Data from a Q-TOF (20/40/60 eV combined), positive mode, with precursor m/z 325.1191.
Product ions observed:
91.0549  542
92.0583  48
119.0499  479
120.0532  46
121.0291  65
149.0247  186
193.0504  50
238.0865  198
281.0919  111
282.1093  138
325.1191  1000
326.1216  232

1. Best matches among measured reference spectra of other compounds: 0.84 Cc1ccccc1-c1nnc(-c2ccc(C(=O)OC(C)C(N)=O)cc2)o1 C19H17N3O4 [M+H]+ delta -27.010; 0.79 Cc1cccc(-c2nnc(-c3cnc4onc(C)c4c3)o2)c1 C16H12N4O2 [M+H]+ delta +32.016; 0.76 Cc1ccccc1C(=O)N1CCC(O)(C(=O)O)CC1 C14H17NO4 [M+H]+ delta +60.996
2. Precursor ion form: [M+H]+
3. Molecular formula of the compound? C18H16N2O4
4. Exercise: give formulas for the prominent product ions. 281.0919 C16H13N2O3+; 121.0291 C7H5O2+; 119.0499 C8H7O+; 91.0549 C7H7+
5. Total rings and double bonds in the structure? 12
6. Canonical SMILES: Cc1ccccc1-c1nnc(-c2ccc(C(=O)OCCO)cc2)o1
7. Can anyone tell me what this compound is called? 2-hydroxyethyl 4-[5-(2-methylphenyl)-1,3,4-oxadiazol-2-yl]benzoate
